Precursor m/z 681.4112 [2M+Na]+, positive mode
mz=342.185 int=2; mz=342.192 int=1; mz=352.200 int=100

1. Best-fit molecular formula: C19H27N3O2
2. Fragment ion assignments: 352.200 C19H27N3NaO2+
3. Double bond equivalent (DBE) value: 8
4. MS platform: Bruker timsTOF Pro 2
5. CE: 20 eV
6. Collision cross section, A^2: 251.8
